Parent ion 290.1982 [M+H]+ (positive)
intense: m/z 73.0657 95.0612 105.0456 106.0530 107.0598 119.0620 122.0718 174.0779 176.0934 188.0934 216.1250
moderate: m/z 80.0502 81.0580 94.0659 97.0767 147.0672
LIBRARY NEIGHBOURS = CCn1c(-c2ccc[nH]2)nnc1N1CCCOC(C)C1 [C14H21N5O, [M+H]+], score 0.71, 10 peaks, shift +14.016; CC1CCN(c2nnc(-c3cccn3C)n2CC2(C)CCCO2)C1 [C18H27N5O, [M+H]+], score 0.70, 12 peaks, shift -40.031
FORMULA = C15H23N5O
SMILES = COC(C)Cn1c(-c2cccn2C)nnc1N1CCCC1
NAME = 4-(2-methoxypropyl)-3-(1-methyl-1H-pyrrol-2-yl)-5-(pyrrolidin-1-yl)-4H-1,2,4-triazole
INSTRUMENT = Bruker timsTOF Pro 2
COLLISION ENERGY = 60 eV
CCS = 166.3
